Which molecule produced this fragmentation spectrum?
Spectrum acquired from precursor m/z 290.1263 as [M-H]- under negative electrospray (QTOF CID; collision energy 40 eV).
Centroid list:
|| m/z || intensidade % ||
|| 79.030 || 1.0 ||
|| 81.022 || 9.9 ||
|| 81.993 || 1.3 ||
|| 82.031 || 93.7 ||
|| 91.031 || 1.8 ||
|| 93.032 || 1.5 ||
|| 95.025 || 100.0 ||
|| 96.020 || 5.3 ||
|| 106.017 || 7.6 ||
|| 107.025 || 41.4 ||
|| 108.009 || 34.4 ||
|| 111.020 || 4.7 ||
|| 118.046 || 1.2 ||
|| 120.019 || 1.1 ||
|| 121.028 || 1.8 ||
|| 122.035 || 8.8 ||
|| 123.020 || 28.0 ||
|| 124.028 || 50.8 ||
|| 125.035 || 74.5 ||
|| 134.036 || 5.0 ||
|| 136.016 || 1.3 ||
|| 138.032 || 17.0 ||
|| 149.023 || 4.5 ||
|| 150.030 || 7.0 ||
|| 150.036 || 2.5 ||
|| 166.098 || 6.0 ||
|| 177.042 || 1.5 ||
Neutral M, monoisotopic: 291.1331
Which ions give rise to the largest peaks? 125.035 C5H5N2O2-; 95.025 C4H3N2O-; 82.031 C4H4NO-
The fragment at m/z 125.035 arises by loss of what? C8H11N3O
Composition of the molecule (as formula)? C13H17N5O3
Rings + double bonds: 8
Which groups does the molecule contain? amide
Assigned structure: n1(Cc2nc(CCC(C)C)no2)nc(C(N)=O)ccc1=O
